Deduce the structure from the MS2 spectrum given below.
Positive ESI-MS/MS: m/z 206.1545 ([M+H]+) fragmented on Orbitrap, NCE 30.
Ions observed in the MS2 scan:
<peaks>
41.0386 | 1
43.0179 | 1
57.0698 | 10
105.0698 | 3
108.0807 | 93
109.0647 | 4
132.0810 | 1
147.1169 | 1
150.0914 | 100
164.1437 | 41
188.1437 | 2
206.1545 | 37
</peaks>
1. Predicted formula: C13H19NO
2. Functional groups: amide, benzene ring
3. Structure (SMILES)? CCCCc1ccc(NC(C)=O)c(C)c1
